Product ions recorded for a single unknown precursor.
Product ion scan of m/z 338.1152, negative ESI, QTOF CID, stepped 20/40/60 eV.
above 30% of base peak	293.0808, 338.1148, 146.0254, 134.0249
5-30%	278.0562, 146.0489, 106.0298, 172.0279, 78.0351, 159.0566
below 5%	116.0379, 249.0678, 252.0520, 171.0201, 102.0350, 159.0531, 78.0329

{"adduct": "[M-H]-", "formula": "C18H17N3O4", "smiles": "N(C(=O)c1ccccc1-c1nc(C)no1)c1ccc(OCCO)cc1"}
